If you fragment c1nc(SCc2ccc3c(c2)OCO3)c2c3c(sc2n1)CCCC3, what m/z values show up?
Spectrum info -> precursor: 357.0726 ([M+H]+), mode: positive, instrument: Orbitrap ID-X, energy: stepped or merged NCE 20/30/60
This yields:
357.072 19 C18H17N2O2S2+
135.044 100 C8H7O2+
117.065 6
105.033 3 C7H5O+
95.049 4 C6H7O+
85.039 9
79.054 5 C6H7+
